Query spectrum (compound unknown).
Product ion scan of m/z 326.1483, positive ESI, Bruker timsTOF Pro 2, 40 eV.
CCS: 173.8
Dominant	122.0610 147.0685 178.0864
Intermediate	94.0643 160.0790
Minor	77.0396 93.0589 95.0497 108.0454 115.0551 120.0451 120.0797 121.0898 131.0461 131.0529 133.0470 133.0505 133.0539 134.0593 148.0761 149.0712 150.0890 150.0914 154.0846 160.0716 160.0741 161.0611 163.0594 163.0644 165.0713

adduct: [M+Na]+
formula: C16H21N3O3
smiles: c1ccc2c(c1)OC(CO)CN2Cc1nc(CC(C)C)no1
